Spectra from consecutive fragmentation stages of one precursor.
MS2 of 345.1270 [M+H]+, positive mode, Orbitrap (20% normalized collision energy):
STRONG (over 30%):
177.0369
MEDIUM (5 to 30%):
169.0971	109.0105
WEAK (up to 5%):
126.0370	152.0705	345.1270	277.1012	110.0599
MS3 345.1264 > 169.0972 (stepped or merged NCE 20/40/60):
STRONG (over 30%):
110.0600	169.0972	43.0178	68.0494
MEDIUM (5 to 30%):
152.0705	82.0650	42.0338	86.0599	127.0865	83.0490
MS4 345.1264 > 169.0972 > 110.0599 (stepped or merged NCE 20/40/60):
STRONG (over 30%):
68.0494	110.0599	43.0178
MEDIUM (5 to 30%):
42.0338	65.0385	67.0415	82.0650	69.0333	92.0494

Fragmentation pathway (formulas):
C18H21N2O3S+ -(C10H8OS)-> C8H13N2O2+ -(C2H5NO)-> C6H8NO+
formula: C18H20N2O3S
smiles: Cc1noc(C)c1CCC(=O)NCC(c1ccsc1)c1ccco1
